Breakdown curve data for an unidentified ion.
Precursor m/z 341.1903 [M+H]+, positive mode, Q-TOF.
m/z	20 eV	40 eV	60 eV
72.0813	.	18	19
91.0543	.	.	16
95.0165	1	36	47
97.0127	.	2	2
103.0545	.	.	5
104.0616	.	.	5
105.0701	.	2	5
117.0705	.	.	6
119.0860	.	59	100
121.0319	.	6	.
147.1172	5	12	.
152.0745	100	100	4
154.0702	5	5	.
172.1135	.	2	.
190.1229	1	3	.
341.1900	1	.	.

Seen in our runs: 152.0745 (C5H14NO2S+) tops the low-energy scan, 119.0860 (C9H11+) tops the high-energy scan.
{"fragments": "152.0745 C5H14NO2S+, 147.1172 C11H15+, 119.0860 C9H11+, 95.0165 C2H7O2S+, 91.0543 C7H7+, 72.0813 C4H10N+", "formula": "C17H28N2O3S", "name": "1-[1-(3,5-dimethylphenyl)propan-2-yl]-3-(1-methanesulfonylpropan-2-yl)-3-methylurea", "smiles": "Cc1cc(C)cc(CC(C)NC(=O)N(C)C(C)CS(C)(=O)=O)c1"}
